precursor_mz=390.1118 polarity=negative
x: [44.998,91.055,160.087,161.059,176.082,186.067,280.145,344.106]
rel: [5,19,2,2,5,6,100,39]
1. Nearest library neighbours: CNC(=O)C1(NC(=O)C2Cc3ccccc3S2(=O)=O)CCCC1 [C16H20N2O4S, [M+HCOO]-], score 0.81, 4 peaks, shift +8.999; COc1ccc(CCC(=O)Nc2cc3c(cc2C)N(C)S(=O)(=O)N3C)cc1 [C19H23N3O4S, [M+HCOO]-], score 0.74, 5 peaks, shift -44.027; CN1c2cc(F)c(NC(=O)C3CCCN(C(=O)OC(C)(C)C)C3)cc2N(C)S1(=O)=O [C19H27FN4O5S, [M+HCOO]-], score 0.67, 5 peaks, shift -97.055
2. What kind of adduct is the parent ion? [M+HCOO]-
3. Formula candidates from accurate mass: C9H23N5O5S2 (-1.3 ppm), C14H23ClF3NOS (-1.5 ppm), C17H19N3O3S (-3.2 ppm), C10H24N3O6PS (+3.6 ppm); 35 CHNOPSFCl formulas within 5 ppm
4. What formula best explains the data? C17H19N3O3S
5. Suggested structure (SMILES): Cc1cc2c(cc1NC(=O)Cc1ccccc1)N(C)S(=O)(=O)N2C
6. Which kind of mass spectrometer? Orbitrap ID-X
7. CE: stepped or merged NCE 15/20/60
